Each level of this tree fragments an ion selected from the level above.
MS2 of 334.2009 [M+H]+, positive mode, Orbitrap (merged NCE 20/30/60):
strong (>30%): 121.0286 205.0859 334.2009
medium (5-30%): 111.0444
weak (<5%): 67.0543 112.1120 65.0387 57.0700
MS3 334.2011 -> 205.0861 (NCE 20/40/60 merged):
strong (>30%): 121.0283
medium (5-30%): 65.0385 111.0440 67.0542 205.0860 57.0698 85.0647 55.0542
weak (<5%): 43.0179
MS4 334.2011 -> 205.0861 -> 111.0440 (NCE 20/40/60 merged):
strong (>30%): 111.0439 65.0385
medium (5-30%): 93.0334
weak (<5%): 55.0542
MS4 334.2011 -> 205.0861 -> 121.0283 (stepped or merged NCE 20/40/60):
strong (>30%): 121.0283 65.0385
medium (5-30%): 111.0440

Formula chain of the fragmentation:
C19H28NO4+ -(C7H15NO)-> C12H13O3+ -(C6H6O)-> C6H7O2+
C19H28NO4+ -(C7H15NO)-> C12H13O3+ -(C5H8O)-> C7H5O2+
- Formula: C19H27NO4
- In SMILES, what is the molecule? CC1(CO)CCCN(C(=O)c2ccc(OC3CCOCC3)cc2)C1
